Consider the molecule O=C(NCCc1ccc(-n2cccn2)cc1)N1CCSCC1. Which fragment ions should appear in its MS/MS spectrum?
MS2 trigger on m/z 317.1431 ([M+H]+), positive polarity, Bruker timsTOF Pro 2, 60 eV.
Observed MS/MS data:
strong (>30%): 104.054 [C4H10NS+] 76.022 [C2H6NS+] 158.085 [C10H10N2+] 130.066 [C9H8N+] 171.092 [C11H11N2+]
medium (5-30%): 144.081 157.076 [C10H9N2+] 117.067 143.074 103.055 [C8H7+] 156.069 [C10H8N2+] 127.054
